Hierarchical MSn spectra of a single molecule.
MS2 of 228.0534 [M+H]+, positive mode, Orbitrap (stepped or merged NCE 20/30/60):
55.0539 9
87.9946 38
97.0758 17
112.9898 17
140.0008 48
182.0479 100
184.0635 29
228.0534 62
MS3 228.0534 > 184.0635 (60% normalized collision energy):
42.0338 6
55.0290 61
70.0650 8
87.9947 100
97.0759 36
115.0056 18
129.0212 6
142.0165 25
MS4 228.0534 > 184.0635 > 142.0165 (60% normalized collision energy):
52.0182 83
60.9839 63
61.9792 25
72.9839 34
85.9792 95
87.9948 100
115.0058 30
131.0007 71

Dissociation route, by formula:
C9H11ClN3O2+ -(CO2)-> C8H11ClN3+ -(C3H6)-> C5H5ClN3+
1. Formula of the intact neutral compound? C9H10ClN3O2
2. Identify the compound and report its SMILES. O=C(O)c1nc(N2CCCC2)ncc1Cl
